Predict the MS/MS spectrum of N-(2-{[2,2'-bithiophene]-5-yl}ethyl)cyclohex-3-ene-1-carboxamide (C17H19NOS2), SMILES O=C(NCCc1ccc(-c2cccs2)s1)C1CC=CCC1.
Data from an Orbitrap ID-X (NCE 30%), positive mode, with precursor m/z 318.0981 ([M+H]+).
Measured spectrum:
strong (>30%): 81.0695 [C6H9+] 193.0139 [C10H9S2+]
medium (5-30%): 210.0406 [C10H12NS2+]
weak (<5%): 109.0644 [C7H9O+] 126.0910 [C7H12NO+] 318.0976 [C17H20NOS2+]
